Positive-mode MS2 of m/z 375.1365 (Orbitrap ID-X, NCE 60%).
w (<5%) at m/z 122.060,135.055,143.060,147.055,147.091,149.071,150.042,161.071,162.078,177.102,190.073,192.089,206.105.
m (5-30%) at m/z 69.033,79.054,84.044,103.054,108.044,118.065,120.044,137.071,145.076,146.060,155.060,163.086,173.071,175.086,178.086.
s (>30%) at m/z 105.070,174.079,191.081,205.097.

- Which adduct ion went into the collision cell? [M+H]+
- Elemental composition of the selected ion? C19H23N2O4S+
- Which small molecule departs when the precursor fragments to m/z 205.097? C8H10O2S
- Formula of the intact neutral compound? C19H22N2O4S
- Proposed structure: COc1ccc(NS(=O)(=O)CCc2ccccc2)cc1N1CCCC1=O
